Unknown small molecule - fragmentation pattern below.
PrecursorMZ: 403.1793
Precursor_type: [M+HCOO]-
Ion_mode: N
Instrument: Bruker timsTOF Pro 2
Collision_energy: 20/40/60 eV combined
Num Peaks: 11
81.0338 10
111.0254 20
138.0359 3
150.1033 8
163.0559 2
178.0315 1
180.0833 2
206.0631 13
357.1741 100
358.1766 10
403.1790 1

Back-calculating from [M+HCOO]-, 403.1793 - 44.9982 yields a neutral mass of 358.1811 Da.
Mass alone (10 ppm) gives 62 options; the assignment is C19H23FN4O2, error +1.7 ppm, RDBE 10.
Fragment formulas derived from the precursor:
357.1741 C19H22FN4O2-, loss of formic acid from the adduct (CH2O2)
206.0631 C11H9FNO2-, loss of C9H15N3O2
150.1033 C8H12N3-, loss of C12H12FNO4
111.0254 C6H4FO-, loss of C14H20N4O3
81.0338 C5H5O-, loss of C15H19FN4O3
Fragment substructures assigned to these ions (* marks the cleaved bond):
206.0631 *C(=O)NC1CCCOc2cc(F)ccc21
150.1033 *Nc1cnn(C(C)C2CC2)c1
111.0254 *Oc1cc(F)ccc1*
We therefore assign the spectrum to n1(C(C)C2CC2)cc(NC(=O)NC2CCCOc3cc(F)ccc32)cn1, a compound of formula C19H23FN4O2.
FYI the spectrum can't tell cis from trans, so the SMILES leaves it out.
